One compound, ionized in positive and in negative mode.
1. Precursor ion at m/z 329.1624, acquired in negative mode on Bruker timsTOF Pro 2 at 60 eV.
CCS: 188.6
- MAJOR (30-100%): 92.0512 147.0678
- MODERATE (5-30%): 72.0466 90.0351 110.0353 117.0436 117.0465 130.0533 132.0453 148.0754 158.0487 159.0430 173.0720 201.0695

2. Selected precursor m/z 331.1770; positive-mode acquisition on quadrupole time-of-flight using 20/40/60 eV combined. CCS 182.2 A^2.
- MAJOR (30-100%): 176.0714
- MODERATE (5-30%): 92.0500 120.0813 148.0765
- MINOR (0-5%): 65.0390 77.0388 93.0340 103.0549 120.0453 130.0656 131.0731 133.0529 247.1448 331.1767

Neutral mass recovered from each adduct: 330.1697 from 329.1624 as [M-H]-, 330.1697 from 331.1770 as [M+H]+.
{"formula": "C17H22N4O3", "fragments": "from the [M+H]+ precursor, 176.0714 C10H10NO2+, 148.0765 C9H10NO+, 120.0813 C8H10N+, 92.0500 C6H6N+", "smiles": "CCC(=O)Nc1cccc(C(=O)NC(c2nc(C)no2)C(C)C)c1"}
